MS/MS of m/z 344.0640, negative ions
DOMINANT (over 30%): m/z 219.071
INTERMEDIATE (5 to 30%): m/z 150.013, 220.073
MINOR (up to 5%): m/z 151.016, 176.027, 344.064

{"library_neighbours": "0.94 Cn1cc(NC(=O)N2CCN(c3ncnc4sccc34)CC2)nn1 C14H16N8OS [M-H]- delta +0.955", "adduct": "[M-H]-", "candidate_formulas": "C15H15N5OS2 (-1.5 ppm), C13H16ClN3O6 (-4.3 ppm), C12H18F3NO3S2 (+9.4 ppm); 95 CHNOPSFCl formulas within 10 ppm", "formula": "C15H15N5OS2", "precursor_ion": "C15H14N5OS2-", "fragments": "219.071 C10H11N4S-, 150.013 C6H4N3S-", "smiles": "O=C(Nc1ccsc1)N1CCN(c2ncnc3sccc23)CC1", "instrument": "Bruker timsTOF Pro 2", "collision_energy": "stepped 20/40/60 eV", "ccs": "188.2"}
